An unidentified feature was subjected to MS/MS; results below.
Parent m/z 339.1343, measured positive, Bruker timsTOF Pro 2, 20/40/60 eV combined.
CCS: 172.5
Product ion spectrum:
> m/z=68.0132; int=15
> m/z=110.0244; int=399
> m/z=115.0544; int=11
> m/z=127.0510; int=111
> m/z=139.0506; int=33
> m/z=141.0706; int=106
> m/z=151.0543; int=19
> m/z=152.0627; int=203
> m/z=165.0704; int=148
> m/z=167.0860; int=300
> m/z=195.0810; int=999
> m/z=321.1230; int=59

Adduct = [M+H]+
Formula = C19H18N2O4
Groups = carboxylic acid, amide, benzene ring
Smiles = Cc1ocnc1C(=O)NCC(Cc1ccc2ccccc2c1)C(=O)O
